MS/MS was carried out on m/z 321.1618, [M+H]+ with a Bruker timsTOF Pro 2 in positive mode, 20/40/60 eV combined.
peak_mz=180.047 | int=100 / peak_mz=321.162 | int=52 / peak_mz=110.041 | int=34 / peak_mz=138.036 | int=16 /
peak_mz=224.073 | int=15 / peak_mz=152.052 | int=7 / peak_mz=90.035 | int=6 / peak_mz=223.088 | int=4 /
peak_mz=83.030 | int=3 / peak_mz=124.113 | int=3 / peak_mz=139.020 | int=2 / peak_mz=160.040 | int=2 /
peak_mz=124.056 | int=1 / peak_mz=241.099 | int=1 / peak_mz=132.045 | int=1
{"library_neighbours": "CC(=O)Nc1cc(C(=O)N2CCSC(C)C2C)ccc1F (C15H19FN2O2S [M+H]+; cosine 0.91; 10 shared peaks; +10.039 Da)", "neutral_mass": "320.1536", "formula": "C17H21FN2O3", "groups": "amide; benzene ring; morpholine; aryl fluoride", "smiles": "CC(=O)Nc1cc(C(=O)N2CCOC3CCCCC32)ccc1F"}
